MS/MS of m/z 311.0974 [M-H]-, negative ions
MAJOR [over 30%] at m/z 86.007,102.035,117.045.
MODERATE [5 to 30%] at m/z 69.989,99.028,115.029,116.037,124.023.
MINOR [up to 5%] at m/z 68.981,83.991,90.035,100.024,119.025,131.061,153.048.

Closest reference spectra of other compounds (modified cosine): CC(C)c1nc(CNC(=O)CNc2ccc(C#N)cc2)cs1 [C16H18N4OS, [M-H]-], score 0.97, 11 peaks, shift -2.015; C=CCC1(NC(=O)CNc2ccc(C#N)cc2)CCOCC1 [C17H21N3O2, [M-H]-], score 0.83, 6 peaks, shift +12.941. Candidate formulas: C16H16N4OS (+0.6 ppm), C14H18FN2O3P (+2.5 ppm), C12H16N4O6 (-7.4 ppm), C8H12F4N8O (-7.5 ppm); 48 CHNOPSFCl formulas within 10 ppm. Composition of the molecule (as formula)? C16H16N4OS. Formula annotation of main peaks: 117.045 C7H5N2-; 102.035 C7H4N-; 86.007 C3H4NS-. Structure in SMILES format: N#Cc1ccc(NCC(=O)NCc2csc(C3CC3)n2)cc1. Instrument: Bruker timsTOF Pro 2. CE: 60 eV. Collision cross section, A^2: 183.6.
